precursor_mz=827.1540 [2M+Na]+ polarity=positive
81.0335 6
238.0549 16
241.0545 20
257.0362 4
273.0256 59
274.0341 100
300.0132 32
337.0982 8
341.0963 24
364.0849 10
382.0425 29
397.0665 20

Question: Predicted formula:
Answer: C18H18N4O3S2
Question: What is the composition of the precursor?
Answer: C36H36N8NaO6S4+
Question: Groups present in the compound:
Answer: amide, furan, thiophene
Question: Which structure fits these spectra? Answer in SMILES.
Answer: c12sc(NC(=O)c3snnc3C)c(C(=O)NCc3ccco3)c1CCCC2
Question: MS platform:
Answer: Bruker timsTOF Pro 2
Question: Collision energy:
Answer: 60 eV
Question: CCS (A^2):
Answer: 259.7
